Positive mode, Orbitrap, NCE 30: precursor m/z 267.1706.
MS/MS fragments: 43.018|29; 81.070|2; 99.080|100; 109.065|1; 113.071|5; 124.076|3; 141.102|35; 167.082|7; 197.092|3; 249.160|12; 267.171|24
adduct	[M+H]+
neutral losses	H2O (water) to 249.160
formula	C14H22N2O3
smiles	CC1CC(C)C(C(=O)N2CCC3(CNC(=O)C3)C2)O1
